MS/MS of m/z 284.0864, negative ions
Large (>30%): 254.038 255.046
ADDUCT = [M-H]-
NEUTRAL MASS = 285.0936
CANDIDATE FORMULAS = C15H15N3OS (+0.3 ppm), C7H17ClFN7S (-0.7 ppm), C14H17ClFNO2 (+1.7 ppm), C10H10F3N7 (-4.6 ppm); 13 CHNOPSFCl formulas within 5 ppm
FORMULA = C15H15N3OS
FRAGMENTS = 255.046 C13H9N3OS-, 254.038 C13H8N3OS-
GROUPS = aniline nitrogen; benzene ring; thiophene; pyrimidine
SMILES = CCOc1ccc(Nc2ncnc3sc(C)cc23)cc1
INSTRUMENT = Orbitrap ID-X
COLLISION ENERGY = NCE 60%
